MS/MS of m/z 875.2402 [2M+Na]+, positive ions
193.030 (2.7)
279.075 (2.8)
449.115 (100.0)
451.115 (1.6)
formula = C22H22N2O5S
rdbe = 13
smiles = Cc1ccc(S(=O)(=O)C2(c3nc(-c4ccc5c(c4)OCO5)no3)CCCC2)cc1C
name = 3-(1,3-dioxaindan-5-yl)-5-[1-(3,4-dimethylbenzenesulfonyl)cyclopentyl]-1,2,4-oxadiazole
instrument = Bruker timsTOF Pro 2
collision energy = 40 eV
ccs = 281.9
